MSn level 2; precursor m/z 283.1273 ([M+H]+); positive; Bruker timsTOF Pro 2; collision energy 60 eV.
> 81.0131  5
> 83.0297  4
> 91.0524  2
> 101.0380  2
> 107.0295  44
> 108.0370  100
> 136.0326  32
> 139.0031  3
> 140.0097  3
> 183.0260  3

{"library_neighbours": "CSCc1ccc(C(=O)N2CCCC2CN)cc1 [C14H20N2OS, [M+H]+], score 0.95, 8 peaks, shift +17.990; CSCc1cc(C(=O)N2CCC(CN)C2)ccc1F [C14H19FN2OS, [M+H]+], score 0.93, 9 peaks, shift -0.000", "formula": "C14H19FN2OS", "smiles": "CSCc1cc(C(=O)N2CCCC(N)C2)ccc1F", "name": "1-{4-fluoro-3-[(methylsulfanyl)methyl]benzoyl}piperidin-3-amine"}
